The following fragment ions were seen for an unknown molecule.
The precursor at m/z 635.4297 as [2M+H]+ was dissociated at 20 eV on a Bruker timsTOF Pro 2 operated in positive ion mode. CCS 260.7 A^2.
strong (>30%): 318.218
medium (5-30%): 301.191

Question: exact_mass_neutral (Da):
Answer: 317.2103
Question: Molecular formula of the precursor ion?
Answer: C36H55N6O4+
Question: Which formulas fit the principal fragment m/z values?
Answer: 318.218 C18H28N3O2+; 301.191 C18H25N2O2+
Question: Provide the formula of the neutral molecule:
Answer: C18H27N3O2
Question: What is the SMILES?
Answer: CC1CCCN(C(=O)CCNC(=O)C(C)(N)c2ccccc2)C1
